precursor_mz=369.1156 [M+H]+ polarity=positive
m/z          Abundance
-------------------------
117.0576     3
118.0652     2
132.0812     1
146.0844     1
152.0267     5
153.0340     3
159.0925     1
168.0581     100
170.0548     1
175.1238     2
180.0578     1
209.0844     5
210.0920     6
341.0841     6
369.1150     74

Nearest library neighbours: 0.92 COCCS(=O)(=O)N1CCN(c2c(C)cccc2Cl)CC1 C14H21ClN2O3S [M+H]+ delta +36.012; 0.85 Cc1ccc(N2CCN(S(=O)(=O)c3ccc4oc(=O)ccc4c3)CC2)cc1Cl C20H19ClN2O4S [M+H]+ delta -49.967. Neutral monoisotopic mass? 368.1074. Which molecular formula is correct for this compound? C16H21ClN4O2S. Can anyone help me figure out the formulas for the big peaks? 341.0841 C14H18ClN4O2S+; 209.0844 C11H14ClN2+; 168.0581 C9H11ClN+; 152.0267 C8H7ClN+. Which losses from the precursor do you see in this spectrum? C2H4 (ethylene) to 341.0841. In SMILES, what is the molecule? CCn1nccc1S(=O)(=O)N1CCN(c2c(C)cccc2Cl)CC1. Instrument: Bruker timsTOF Pro 2. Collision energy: stepped 20/40/60 eV. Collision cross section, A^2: 183.7.
